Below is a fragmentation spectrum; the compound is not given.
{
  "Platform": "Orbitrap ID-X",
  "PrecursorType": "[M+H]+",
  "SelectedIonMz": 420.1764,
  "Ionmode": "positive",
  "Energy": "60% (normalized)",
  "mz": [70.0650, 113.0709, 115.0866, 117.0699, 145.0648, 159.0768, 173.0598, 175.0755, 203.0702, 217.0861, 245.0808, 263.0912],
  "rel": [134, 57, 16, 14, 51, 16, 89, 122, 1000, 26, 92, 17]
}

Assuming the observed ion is [M+H]+, M is 420.1764 - 1.0073 = 419.1691 Da.
How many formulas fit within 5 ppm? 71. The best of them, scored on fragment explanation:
C20H25N3O7 -0.3 ppm, 100%
C14H26FN9OS2 +1.3 ppm, 98%
C13H25N9O5S -1.9 ppm, 100%
Parsimony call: C20H25N3O7 (-0.3 ppm, RDBE 10) beats C13H25N9O5S, which covers the fragments equally but needs more heteroatom kinds.
Working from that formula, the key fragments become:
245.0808 C14H13O4+, loss of C6H13N3O3
203.0702 C12H11O3+, loss of C8H15N3O4
175.0755 C11H11O2+, loss of C9H15N3O5
173.0598 C11H9O2+, loss of C9H17N3O5
70.0650 C4H8N+, loss of C16H18N2O7
Fragment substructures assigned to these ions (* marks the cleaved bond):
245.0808 *C(=O)CCc1cc2c(C)cc(=O)oc2cc1OC
203.0702 *Cc1cc2c(C)cc(=O)oc2cc1OC
175.0755 *Cc1cc2c(C)cc(=O)oc2cc1*
173.0598 *Cc1cc2c(C)cc(=O)oc2cc1*
It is EiM08-08815, C20H25N3O7; SMILES string COc1cc2oc(=O)cc(C)c2cc1CCC(=O)NC(CCCNC(N)=O)C(=O)O.
